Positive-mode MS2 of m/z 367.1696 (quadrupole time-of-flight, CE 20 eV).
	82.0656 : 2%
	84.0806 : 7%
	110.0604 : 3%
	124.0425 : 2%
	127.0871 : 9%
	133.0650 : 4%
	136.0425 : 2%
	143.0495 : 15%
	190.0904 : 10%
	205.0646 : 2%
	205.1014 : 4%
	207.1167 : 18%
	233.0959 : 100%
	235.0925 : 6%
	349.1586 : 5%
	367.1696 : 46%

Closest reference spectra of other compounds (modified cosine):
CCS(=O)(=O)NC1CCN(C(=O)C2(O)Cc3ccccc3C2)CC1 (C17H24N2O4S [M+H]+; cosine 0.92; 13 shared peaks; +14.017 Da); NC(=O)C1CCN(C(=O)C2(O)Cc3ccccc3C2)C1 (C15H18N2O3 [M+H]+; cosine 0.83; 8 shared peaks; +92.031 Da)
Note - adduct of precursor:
[M+H]+
Neutral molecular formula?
C18H26N2O4S
What's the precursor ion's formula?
C18H27N2O4S+
Any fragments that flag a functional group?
84.0806 = tetrahydropyridinium (piperidine type)
Exam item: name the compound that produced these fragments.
N-[1-(2-hydroxy-2,3-dihydro-1H-indene-2-carbonyl)piperidin-4-yl]propane-1-sulfonamide
Which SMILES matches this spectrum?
CCCS(=O)(=O)NC1CCN(C(=O)C2(O)Cc3ccccc3C2)CC1
